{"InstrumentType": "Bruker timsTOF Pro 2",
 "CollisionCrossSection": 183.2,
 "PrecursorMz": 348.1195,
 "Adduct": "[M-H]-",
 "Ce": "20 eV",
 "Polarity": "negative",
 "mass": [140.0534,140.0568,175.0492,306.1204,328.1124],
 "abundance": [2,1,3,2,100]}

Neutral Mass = 349.1260
Candidate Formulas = C19H24ClNOS (+0.2 ppm), C11H19F4N3O5 (+2.0 ppm), C17H20FN3O2S (+2.1 ppm); 76 CHNOPSFCl formulas within 10 ppm
Formula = C17H20FN3O2S
Precursor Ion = C17H19FN3O2S-
Groups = amide, benzene ring, thiazole, aryl fluoride
Smiles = CC(=O)Nc1cc(C(=O)NCCc2csc(C(C)C)n2)ccc1F
